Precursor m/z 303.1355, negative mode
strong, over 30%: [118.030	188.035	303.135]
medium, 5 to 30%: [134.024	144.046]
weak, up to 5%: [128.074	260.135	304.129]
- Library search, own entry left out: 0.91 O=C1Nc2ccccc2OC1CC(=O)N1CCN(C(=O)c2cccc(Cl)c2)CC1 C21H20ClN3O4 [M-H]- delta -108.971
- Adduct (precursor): [M-H]-
- Mass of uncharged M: 304.1423
- Formula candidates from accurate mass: C16H20N2O4 (+1.5 ppm), C12H24F3O3P (+4.1 ppm), C15H25ClO4 (-4.5 ppm), C10H22F2N2O6 (-6.0 ppm), C14H17FN6O (-6.6 ppm); 29 CHNOPSFCl formulas within 10 ppm
- What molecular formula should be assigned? C16H20N2O4
- Proposed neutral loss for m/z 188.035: C6H13NO
- Structure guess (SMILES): CC1CN(C(=O)CC2Oc3ccccc3NC2=O)CCC1O
- Instrument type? Bruker timsTOF Pro 2
- Which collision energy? stepped 20/40/60 eV
